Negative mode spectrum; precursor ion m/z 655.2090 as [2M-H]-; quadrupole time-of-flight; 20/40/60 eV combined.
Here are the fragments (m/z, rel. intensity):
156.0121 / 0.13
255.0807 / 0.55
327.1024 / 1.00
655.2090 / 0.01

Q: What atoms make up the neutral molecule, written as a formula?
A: C14H20N2O5S
Q: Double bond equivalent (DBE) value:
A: 6
Q: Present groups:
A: carboxylic acid, amide, sulfonamide, benzene ring
Q: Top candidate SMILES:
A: CC(C)CN(CCC(=O)O)C(=O)c1ccc(S(N)(=O)=O)cc1
